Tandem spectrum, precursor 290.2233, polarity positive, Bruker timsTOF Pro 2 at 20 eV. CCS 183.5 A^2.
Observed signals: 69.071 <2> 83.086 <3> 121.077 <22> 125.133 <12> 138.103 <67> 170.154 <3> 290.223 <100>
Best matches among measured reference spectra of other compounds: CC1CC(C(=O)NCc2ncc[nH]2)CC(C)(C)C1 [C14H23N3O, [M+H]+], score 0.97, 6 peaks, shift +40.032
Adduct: [M+H]+
Candidate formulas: C14H28FN3O2 (-1.8 ppm), C17H27N3O (+2.1 ppm), C15H32NO2P (-3.6 ppm); 6 CHNOPSFCl formulas within 10 ppm
Q: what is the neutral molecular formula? C17H27N3O
RDBE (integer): 6
Can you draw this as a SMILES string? CC(C)C1CCC(C(=O)NC2CCc3[nH]ncc3C2)CC1
